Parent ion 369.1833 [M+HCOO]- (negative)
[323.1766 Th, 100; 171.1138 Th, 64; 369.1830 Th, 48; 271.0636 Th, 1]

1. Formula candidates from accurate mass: C17H25FN2O3 (+0.5 ppm), C17H25F5 (-7.8 ppm), C15H24F4N2O (+8.1 ppm); 26 CHNOPSFCl formulas within 10 ppm
2. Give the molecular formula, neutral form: C17H25FN2O3
3. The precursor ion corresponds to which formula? C18H26FN2O5-
4. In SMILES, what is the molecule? COc1cc(CCNC(=O)NC2CCCCC2CO)ccc1F
5. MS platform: Bruker timsTOF Pro 2
6. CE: 20/40/60 eV combined
7. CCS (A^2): 186.0
